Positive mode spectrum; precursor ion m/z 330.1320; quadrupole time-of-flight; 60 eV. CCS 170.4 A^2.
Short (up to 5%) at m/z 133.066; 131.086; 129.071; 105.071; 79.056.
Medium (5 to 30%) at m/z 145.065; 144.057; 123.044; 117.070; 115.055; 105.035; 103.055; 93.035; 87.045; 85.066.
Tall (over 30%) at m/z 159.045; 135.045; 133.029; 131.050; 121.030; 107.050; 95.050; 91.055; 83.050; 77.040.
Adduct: [M+H]+
Formula: C16H18F3NO3
Smiles: O=C(c1ccccc1OCC1CCCO1)N1CC(C(F)(F)F)C1
